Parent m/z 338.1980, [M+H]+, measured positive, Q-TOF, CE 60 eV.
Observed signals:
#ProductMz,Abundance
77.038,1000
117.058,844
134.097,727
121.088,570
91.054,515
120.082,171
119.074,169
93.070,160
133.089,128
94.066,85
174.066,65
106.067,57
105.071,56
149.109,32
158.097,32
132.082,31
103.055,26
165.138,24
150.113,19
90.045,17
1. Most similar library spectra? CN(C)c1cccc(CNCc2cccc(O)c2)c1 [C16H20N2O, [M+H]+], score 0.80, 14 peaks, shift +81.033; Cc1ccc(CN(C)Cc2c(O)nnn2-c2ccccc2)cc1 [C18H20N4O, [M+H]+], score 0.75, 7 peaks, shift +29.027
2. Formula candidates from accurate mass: C19H23N5O (+1.4 ppm), C18H27NO5 (+5.3 ppm), C14H29FN3O3P (-6.9 ppm), C16H33ClNO2P (-9.0 ppm); 24 CHNOPSFCl formulas within 10 ppm
3. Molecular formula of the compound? C19H23N5O
4. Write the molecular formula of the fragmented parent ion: C19H24N5O+
5. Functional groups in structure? tertiary amine, aniline nitrogen, benzene ring
6. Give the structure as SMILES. c1ccccc1-n1nnc(O)c1CN(C)Cc1cccc(N(C)C)c1
